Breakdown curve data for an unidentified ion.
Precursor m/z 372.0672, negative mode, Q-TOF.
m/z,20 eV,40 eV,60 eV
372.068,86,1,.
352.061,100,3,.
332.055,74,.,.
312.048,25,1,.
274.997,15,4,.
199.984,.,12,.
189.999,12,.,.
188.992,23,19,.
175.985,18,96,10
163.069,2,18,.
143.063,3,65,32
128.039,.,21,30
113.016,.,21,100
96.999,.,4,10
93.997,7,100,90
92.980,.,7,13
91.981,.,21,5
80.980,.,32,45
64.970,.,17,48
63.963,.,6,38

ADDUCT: [M-H]-
FORMULA: C12H18F3N3O3S2
SMILES: CNS(=O)(=O)c1ccc(CNC(=O)C(C)N(C)CC(F)(F)F)s1
